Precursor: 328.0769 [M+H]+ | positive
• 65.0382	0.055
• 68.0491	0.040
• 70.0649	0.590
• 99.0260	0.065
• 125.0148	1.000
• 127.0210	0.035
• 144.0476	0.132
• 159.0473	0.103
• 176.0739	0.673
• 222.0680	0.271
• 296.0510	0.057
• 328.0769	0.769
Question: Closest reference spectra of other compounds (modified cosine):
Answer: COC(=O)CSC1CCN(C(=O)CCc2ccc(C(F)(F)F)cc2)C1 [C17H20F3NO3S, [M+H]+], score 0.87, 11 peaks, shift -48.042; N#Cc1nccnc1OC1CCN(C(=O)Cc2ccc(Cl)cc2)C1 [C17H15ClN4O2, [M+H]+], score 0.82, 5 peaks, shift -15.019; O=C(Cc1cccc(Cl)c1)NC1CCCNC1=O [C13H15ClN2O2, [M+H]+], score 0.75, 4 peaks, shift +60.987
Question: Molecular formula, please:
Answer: C15H18ClNO3S
Question: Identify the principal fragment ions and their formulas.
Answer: 296.0510 C14H15ClNO2S+; 222.0680 C12H13ClNO+; 176.0739 C7H14NO2S+; 159.0473 C7H11O2S+; 144.0476 C6H10NOS+; 125.0148 C7H6Cl+; 99.0260 C5H7S+; 70.0649 C4H8N+
Question: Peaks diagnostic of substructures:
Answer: 125.0148 = chlorobenzyl; 70.0649 = pyrrolinium (proline/pyrrolidine immonium)
Question: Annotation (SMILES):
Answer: COC(=O)CSC1CCN(C(=O)Cc2ccccc2Cl)C1
Question: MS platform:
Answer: Orbitrap ID-X
Question: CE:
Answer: NCE 20/30/60 merged
